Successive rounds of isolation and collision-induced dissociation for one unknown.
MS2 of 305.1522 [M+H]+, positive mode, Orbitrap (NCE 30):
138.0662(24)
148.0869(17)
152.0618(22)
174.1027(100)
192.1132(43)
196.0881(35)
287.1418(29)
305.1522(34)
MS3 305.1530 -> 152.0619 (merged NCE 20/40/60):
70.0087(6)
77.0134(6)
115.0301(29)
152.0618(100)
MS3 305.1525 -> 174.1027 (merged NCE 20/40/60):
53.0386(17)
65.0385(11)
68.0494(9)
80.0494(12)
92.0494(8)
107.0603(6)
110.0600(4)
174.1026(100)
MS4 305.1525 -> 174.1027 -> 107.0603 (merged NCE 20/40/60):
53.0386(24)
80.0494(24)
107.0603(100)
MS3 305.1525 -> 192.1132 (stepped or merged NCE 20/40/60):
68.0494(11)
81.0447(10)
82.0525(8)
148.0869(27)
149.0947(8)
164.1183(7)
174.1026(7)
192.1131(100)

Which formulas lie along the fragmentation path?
C14H18FN6O+ -(C7H11N3O)-> C7H7FN3+
C14H18FN6O+ -(C4H6FN3O)-> C10H12N3+ -(C4H5N)-> C6H7N2+
C14H18FN6O+ -(C4H4FN3)-> C10H14N3O+
FORMULA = C14H17FN6O
NAME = N-{[(2R,5S)-5-(3-cyclopropyl-1H-1,2,4-triazol-5-yl)oxolan-2-yl]methyl}-5-fluoropyrimidin-2-amine
SMILES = Fc1cnc(NCC2CCC(c3nc(C4CC4)n[nH]3)O2)nc1
